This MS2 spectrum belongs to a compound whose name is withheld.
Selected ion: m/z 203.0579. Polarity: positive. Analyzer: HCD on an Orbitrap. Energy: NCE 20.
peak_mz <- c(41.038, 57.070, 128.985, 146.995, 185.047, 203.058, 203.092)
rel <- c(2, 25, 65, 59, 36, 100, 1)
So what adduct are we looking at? [M+H]+
Uncharged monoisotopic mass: 202.0509
Give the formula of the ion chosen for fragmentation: C8H12ClN2O2+
Formula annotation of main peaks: 185.047 C8H10ClN2O+, 146.995 C4H4ClN2O2+, 128.985 C4H2ClN2O+
Assign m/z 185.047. C8H10ClN2O+
What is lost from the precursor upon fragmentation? H2O (water) to 185.047
Any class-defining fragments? 57.070 = butyl cation
So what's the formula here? C8H11ClN2O2
What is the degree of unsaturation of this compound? 4
Which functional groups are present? carboxylic acid, pyrazole, aryl chloride
What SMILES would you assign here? CCC(C)n1cc(Cl)c(C(=O)O)n1
